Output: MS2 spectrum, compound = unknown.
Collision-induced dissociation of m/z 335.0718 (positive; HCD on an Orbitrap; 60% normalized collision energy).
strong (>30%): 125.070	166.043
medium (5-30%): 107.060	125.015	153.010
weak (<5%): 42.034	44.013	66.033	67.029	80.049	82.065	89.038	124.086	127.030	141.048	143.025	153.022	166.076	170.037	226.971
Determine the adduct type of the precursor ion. [M+H]+. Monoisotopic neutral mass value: 334.0655. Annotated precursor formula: C15H16ClN4OS+. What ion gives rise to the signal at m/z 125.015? C7H6Cl+. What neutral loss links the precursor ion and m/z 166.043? C8H8ClNO. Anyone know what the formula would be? C15H15ClN4OS. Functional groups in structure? amide; benzene ring; pyrimidine; aryl chloride. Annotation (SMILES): Cc1ccc(C(=O)NC(=S)Nc2nc(C)cc(C)n2)c(Cl)c1.
